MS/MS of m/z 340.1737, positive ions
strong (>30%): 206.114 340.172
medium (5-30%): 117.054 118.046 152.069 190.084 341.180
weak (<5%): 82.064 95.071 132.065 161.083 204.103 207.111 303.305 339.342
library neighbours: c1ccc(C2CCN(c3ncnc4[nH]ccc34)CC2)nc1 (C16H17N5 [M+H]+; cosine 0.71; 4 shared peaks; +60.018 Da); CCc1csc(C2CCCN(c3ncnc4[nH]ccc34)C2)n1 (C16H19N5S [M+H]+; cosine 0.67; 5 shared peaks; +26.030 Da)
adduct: [M+H]+
neutral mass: 339.1671
candidate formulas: C16H20F3N5 (-1.9 ppm), C8H21F4N7O3 (+6.6 ppm), C12H25N3O8 (+6.7 ppm), C13H24ClF2N5O (+7.9 ppm), C18H21N5O2 (-9.1 ppm); 37 CHNOPSFCl formulas within 10 ppm
formula: C16H20F3N5
fragments: 206.114 C10H15F3N+, 190.084 C9H11F3N+, 161.083 C8H9N4+, 152.069 C6H9F3N+, 118.046 C5H6F2N+
smiles: [nH]1ccc2c(NC3CC(N4CCC(C(F)(F)F)CC4)C3)ncnc12
instrument: Bruker timsTOF Pro 2
collision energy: stepped 20/40/60 eV
ccs: 203.6
